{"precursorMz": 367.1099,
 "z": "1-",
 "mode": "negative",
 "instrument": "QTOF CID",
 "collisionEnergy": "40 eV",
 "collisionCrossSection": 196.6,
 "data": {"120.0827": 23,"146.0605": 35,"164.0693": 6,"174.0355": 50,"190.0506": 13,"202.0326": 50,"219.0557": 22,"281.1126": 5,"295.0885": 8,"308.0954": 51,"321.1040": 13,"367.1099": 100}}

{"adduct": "[M-H]-", "formula": "C20H17FN2O4", "smiles": "OC(=O)CCc1ccc(NC(=O)Cc2coc(-c3ccc(F)cc3)n2)cc1"}
